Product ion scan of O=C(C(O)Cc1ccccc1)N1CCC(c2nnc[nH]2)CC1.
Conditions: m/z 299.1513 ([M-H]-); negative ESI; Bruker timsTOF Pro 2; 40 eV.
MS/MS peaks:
w (<5%) | 134.072 [C7H8N3-] 94.041 [C4H4N3-]
m (5-30%) | 207.090 [C9H11N4O2-] 179.094 [C8H11N4O-] 149.083 [C7H9N4-] 122.072 [C6H8N3-] 119.050 [C8H7O-]
s (>30%) | 151.099 [C7H11N4-]
CCS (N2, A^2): 175.8
